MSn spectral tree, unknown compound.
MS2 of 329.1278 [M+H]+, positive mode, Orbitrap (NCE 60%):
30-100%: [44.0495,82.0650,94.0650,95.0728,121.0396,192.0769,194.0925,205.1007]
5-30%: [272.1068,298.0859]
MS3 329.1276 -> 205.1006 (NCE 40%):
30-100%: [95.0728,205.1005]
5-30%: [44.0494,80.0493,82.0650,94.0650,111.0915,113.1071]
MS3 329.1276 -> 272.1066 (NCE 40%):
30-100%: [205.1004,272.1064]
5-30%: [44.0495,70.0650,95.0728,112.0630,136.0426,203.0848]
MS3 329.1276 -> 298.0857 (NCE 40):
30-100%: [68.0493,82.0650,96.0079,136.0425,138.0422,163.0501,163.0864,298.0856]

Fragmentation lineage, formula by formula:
C13H21N4O4S+ -(C5H4N2O2)-> C8H17N2O2S+
C13H21N4O4S+ -(CH5N)-> C12H16N3O4S+
What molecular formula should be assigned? C13H20N4O4S. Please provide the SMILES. CCS(=O)(=O)N1CC2CN(c3cc(=O)n(C)c(=O)[nH]3)CC2C1.
